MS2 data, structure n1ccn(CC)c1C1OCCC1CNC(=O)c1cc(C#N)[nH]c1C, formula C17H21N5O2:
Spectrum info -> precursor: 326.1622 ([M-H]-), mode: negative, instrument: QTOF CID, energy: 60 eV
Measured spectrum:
M/Z:
78.0348 104.0382 105.0462 130.0403 132.0309
height:
4 17 100 11 2
ann:
[C5H4N-] [C6H4N2-] [C6H5N2-] [C7H4N3-] -
Collision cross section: 177.4
